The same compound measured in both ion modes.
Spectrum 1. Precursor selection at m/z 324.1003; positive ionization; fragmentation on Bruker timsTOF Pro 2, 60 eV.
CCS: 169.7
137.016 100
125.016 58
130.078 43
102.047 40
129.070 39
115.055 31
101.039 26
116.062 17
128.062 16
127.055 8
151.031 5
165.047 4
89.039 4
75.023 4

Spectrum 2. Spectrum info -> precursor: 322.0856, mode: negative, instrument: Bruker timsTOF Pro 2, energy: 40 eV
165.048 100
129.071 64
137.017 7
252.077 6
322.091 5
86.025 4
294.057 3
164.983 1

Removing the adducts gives 323.0930 from 324.1003 as [M+H]+, 323.0929 from 322.0856 as [M-H]-.
FORMULA	C16H18ClNO4
FRAGMENTS	from the [M-H]- precursor, 165.048 C10H10Cl-, 137.017 C8H6Cl-, 129.071 C10H9-, 86.025 C3H4NO2-
SMILES	O=C(O)C1CN(C(=O)C2(c3ccc(Cl)cc3)CCC2)CCO1
